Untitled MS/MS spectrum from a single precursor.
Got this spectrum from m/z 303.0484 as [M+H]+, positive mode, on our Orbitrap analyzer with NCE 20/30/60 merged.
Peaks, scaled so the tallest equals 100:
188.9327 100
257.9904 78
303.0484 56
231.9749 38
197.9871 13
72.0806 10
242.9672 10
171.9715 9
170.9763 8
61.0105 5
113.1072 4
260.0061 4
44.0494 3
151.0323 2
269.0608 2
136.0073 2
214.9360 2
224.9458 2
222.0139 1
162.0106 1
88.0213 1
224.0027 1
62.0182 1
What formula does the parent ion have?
C13H17Cl2N2S+
Product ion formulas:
257.9904 C11H10Cl2NS+, 231.9749 C9H8Cl2NS+, 188.9327 C7H3Cl2S+
Identify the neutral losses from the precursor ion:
C2H7N (dimethylamine or ethylamine) to 257.9904
Give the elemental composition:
C13H16Cl2N2S
Structure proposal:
N1(CC)CCN(C(=S)c2ccc(Cl)c(Cl)c2)CC1
